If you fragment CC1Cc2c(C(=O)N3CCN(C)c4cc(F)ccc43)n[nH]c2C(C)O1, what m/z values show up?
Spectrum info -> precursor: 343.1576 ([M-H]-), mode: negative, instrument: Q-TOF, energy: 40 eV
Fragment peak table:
107.0614 ... 76 = C6H7N2-
148.0452 ... 16 = C8H5FN2-
149.0514 ... 21 = C8H6FN2-
149.0710 ... 10 = C8H9N2O-
150.0222 ... 7
150.0598 ... 12 = C8H7FN2-
163.0676 ... 24 = C9H8FN2-
165.0479 ... 26 = C8H6FN2O-
165.0831 ... 22 = C9H10FN2-
242.0727 ... 11
242.1097 ... 12 = C14H13FN3-
299.1317 ... 100 = C16H16FN4O-
CCS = 187.2
